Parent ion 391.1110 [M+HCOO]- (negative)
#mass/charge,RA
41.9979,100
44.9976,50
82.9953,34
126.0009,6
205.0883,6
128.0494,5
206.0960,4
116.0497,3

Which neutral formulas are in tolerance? C12H22Cl2F2N4O (-3.1 ppm), C21H18N2OS (-3.4 ppm), C14H25Cl2FO4 (+4.1 ppm); 47 CHNOPSFCl formulas within 5 ppm. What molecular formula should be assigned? C21H18N2OS. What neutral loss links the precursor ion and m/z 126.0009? C17H15NO2. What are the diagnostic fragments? 41.9979 = cyanate. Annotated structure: O=C(NCC(c1ccccc1)c1c[nH]c2ccccc12)c1cccs1. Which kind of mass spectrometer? Orbitrap ID-X. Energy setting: 60% (normalized).
